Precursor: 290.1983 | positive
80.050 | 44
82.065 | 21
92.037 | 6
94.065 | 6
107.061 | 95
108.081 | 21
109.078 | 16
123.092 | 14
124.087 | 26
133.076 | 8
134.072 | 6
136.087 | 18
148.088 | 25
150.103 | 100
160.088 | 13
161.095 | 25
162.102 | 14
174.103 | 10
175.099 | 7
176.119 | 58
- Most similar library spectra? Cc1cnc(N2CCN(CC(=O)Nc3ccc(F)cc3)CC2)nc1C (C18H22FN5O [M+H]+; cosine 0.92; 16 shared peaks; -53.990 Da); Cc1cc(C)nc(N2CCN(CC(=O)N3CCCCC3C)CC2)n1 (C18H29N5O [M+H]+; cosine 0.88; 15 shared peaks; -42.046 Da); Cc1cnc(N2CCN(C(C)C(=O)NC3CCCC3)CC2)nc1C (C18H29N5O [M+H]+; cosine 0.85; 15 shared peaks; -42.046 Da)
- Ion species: [M+H]+
- Computed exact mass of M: 289.1903
- MolecularFormula: C15H23N5O
- Deduce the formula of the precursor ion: C15H24N5O+
- What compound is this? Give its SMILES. C=CCNC(=O)CN1CCN(c2ncc(C)c(C)n2)CC1
- MS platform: Bruker timsTOF Pro 2
- Collision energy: 60 eV
- Collision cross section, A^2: 176.8
